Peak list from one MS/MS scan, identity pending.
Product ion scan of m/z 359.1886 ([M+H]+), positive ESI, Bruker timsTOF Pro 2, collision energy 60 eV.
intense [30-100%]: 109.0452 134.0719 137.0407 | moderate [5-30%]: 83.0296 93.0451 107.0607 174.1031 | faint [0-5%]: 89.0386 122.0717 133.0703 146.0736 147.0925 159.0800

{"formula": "C19H23FN4O2", "smiles": "c1c(F)ccc(C)c1C(=O)NCC1CC(OC)CN1c1cc(C)ncn1", "name": "5-fluoro-N-{[(2S,4S)-4-methoxy-1-(6-methylpyrimidin-4-yl)pyrrolidin-2-yl]methyl}-2-methylbenzamide"}
